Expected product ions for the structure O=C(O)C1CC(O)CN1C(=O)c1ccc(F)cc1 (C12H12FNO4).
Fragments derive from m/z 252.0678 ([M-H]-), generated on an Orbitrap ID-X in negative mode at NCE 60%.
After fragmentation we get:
SMALL PEAKS, 0-5%: 41.0031 [C2HO-]
MID-SIZE PEAKS, 5-30%: 41.9984 [CNO-],43.0188 [C2H3O-],84.0092 [C3H2NO2-],93.0346,152.0525 [C8H7FNO-],162.0365 [C9H5FNO-]
BIG PEAKS, 30-100%: 95.0304 [C6H4F-]
